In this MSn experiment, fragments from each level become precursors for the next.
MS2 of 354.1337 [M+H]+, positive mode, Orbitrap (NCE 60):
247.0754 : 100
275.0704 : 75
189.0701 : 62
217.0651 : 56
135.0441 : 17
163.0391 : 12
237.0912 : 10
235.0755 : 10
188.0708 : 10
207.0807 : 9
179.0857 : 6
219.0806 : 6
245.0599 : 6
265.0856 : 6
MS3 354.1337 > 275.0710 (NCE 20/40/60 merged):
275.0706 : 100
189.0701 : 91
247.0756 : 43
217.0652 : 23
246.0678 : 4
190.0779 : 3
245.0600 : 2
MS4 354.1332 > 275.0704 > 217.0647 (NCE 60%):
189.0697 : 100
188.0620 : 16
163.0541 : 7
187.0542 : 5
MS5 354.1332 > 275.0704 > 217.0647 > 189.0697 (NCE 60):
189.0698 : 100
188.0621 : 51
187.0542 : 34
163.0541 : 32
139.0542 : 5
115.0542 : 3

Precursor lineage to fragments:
C20H20NO5+ -(C2H9NO2)-> C18H11O3+ -(C2H2O2)-> C16H9O+ -(CO)-> C15H9+
Molecular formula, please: C20H19NO5. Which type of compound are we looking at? Alkaloids and derivatives > Benzophenanthridine alkaloids > Hexahydrobenzophenanthridine alkaloids. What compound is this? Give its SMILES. CN1Cc2c(ccc3c2OCO3)C2C(O)Cc3cc4c(cc3C21)OCO4. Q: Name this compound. Chelidonine. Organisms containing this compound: Chelidonium majus, Stylophorum diphyllum, Sarcocapnos saetabensis, among others.
